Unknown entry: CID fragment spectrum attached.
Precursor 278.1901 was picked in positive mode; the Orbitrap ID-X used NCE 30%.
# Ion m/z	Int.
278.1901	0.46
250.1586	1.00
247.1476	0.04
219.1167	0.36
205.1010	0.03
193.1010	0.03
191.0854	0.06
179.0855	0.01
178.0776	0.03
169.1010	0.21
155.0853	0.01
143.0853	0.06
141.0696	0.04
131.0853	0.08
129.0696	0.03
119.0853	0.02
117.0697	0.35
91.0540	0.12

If [M+H]+ is correct, the neutral compound is 278.1901 - 1.0073 = 277.1828 Da.
Mass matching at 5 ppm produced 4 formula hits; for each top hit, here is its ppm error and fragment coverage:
C10H21F2N7 +0.6 ppm, 56%
C20H23N -0.8 ppm, 100%
C12H27N3O2S +1.5 ppm, 42%
C17H24FNO -4.9 ppm, 27%
Top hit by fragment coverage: C20H23N [-0.8 ppm, RDBE 10]
My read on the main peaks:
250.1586 C18H20N+, loss of ethylene (C2H4)
219.1167 C17H15+, loss of C3H9N
191.0854 C15H11+, loss of C5H13N
169.1010 C13H13+, loss of C7H11N
131.0853 C10H11+, loss of C10H13N
117.0697 C9H9+, loss of C11H15N
91.0540 C7H7+, loss of C13H17N; benzyl/tropylium
Annotated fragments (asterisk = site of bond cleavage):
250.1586 *C1c2ccccc2C(*)(CCCNC)c2ccccc21
219.1167 *CC12CCC(c3ccccc31)c1ccccc12
Class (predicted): Benzenoids > Anthracenes
The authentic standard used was maprotiline, C20H23N, SMILES C(CCNC)C12CCC(c3ccccc31)c1ccccc12.
